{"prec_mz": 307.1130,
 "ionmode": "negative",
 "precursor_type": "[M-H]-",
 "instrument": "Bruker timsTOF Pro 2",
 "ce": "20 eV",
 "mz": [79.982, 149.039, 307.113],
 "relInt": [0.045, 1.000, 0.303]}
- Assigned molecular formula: C15H20N2O3S
- Going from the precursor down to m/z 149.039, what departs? C11H10O
- RDB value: 7
- Identified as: 1-[2-(2,3-dihydro-1H-inden-5-yl)acetyl]pyrrolidine-3-sulfonamide
- Write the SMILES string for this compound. NS(=O)(=O)C1CCN(C(=O)Cc2ccc3c(c2)CCC3)C1
